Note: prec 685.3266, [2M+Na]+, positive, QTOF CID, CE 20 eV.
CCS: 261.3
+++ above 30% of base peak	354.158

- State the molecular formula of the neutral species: C21H21N3O
- Label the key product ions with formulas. 354.158 C21H21N3NaO+
